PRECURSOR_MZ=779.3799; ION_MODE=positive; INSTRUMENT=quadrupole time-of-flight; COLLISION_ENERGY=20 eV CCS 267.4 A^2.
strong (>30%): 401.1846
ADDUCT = [2M+Na]+
FORMULA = C23H26N2O3
FRAGMENTS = 401.1846 C23H26N2NaO3+
